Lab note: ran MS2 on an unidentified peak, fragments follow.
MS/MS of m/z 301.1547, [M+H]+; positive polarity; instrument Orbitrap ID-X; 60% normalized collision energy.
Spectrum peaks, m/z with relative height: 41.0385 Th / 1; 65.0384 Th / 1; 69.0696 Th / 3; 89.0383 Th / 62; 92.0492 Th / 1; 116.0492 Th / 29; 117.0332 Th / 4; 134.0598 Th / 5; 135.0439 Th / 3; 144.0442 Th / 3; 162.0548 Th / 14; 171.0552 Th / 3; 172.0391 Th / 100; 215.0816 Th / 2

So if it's [M+H]+, the molecule itself is 301.1547 - 1.0073 = 300.1474 Da.
At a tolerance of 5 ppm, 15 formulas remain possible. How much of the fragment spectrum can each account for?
C17H20N2O3 +0.1 ppm, 100%
C8H22FN6O3P -0.3 ppm, 54%
C9H22ClFN6O2 -0.9 ppm, 47%
C10H20N8OS -2.2 ppm, 47%
C11H21N6O2P +3.5 ppm, 54%
Scoring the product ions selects C17H20N2O3 (mass error +0.1 ppm, RDBE 9).
Assigned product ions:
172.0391 C10H6NO2+, loss of C7H15NO
162.0548 C9H8NO2+, loss of C8H13NO
134.0598 C8H8NO+, loss of C9H13NO2
117.0332 C8H5O+, loss of C9H16N2O2
116.0492 C8H6N+, loss of C9H15NO3
89.0383 C7H5+, loss of C10H16N2O3
Substructures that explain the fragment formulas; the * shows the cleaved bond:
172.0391 *C(=O)c1ccc(-c2cnco2)cc1
Everything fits CCC1(C)COCCN1C(=O)c1ccc(-c2cnco2)cc1, a C17H20N2O3 molecule.
